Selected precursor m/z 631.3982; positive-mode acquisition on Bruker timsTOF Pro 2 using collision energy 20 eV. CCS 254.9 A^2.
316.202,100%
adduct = [2M+H]+
formula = C18H25N3O2
